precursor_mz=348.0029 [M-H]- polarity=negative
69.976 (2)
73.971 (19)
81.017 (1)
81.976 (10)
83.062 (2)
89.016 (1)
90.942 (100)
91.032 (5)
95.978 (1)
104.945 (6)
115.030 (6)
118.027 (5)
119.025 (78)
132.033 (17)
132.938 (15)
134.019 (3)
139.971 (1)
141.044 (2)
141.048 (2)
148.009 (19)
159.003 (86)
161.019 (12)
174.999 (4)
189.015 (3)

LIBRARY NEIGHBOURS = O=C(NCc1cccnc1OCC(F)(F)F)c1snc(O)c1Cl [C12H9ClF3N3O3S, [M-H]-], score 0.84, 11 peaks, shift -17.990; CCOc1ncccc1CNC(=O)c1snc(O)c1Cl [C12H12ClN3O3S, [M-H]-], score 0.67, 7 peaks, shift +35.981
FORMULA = C12H10ClF2N3O3S
FRAGMENTS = 132.938 C3ClNOS-; 119.025 C6H3N2O-; 115.030 C7H3N2-; 104.945 C2ClNS-; 81.976 C3NS-
SMILES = O=C(NCc1cccnc1OCC(F)F)c1snc(O)c1Cl
INSTRUMENT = Bruker timsTOF Pro 2
COLLISION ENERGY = 60 eV
CCS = 180.5
